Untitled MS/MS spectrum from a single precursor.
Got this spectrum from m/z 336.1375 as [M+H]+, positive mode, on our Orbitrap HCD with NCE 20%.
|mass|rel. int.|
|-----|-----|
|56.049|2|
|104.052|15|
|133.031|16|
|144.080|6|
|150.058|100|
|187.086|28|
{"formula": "C16H21N3O3S", "class": "Carboxylic acids and derivatives", "groups": "carboxylic acid; urea; thioether; benzene ring; indole", "smiles": "CSCCC(NC(=O)NCCc1c[nH]c2ccccc12)C(=O)O"}
